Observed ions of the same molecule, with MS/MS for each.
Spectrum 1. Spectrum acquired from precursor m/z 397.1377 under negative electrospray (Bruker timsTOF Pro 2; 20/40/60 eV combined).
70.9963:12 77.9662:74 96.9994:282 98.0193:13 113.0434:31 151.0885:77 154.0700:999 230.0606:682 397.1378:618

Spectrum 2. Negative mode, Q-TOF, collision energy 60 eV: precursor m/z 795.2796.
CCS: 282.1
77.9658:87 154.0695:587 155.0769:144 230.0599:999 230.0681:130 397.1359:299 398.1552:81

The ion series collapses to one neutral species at 398.1450 from 397.1377 as [M-H]-, 398.1434 from 795.2796 as [2M-H]-.
Q: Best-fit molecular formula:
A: C17H26N4O3S2
Q: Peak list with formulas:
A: from the [2M-H]- precursor, 230.0599 C8H12N3O3S-; 77.9658 NO2S-
Q: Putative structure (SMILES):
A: CC(C)(C)c1csc(CCNS(=O)(=O)c2cnn(C3CCOCC3)c2)n1
